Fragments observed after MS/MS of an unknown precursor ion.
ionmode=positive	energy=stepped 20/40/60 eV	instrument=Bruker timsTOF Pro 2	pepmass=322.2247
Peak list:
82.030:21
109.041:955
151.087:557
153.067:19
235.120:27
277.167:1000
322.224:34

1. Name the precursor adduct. [M+H]+
2. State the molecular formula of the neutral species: C16H27N5O2
3. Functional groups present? amide; urea; piperidine; pyrazole
4. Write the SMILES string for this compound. CN(C)C(=O)NC1CCCN(C(=O)c2cnn(C(C)C)c2C)C1
